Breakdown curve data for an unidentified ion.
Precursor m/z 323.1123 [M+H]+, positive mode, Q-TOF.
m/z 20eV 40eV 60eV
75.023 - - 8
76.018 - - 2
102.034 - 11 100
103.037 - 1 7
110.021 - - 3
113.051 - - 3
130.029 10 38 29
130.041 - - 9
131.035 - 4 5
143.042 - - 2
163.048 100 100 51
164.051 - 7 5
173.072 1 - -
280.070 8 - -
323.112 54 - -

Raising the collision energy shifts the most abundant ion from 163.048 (C6H6F3N2+) to 102.034 (C7H4N+).
{"fragments": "163.048 C6H6F3N2+; 130.029 C8H4NO+; 102.034 C7H4N+", "formula": "C15H13F3N4O", "smiles": "CN(Cc1nccn1CC(F)(F)F)C(=O)c1cccc(C#N)c1"}
